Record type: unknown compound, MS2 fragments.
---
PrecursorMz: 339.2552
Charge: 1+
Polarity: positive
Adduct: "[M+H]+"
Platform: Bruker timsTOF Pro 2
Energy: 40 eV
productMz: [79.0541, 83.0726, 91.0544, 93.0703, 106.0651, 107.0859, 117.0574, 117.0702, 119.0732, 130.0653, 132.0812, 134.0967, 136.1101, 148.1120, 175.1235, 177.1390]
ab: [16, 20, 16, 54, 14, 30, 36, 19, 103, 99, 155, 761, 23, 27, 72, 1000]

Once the [M+H]+ adduct is accounted for, M = 339.2552 - 1.0073 = 338.2479 Da.
With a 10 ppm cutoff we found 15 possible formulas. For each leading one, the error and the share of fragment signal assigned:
C18H31FN4O -0.8 ppm, 94%
C21H30N4 +2.6 ppm, 98%
C20H35ClN2 -2.8 ppm, 83%
C11H28F2N10 +3.8 ppm, 6%
C18H34N4S -7.4 ppm, 94%
Fragment-based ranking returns C21H30N4; error = +2.6 ppm, RDBE = 9.
Peak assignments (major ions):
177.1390 C11H17N2+, loss of C10H14N2
175.1235 C11H15N2+, loss of C10H16N2
134.0967 C9H12N+, loss of C12H19N3
132.0812 C9H10N+, loss of C12H21N3
130.0653 C9H8N+, loss of C12H23N3
119.0732 C8H9N+, loss of C13H22N3
117.0574 C8H7N+, loss of C13H24N3
Candidate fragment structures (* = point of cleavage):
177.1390 *CN(C)Cc1cccc(C(C)C)n1
175.1235 *CC1CCN(C)C1c1cccnc1
134.0967 *Cc1cccc(C(C)C)n1
132.0812 *Cc1cccc(C(C)C)n1
It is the C21H30N4 compound drawn as CC(C)c1cccc(CN(C)CC2CCN(C)C2c2cccnc2)n1.
